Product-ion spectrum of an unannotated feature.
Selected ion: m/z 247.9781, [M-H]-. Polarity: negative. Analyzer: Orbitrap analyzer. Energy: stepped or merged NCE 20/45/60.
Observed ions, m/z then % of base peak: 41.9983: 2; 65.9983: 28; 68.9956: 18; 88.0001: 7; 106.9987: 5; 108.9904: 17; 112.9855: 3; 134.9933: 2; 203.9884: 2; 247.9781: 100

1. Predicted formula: C6HF6NO3
2. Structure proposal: O=C(O)c1c(C(F)(F)F)noc1C(F)(F)F
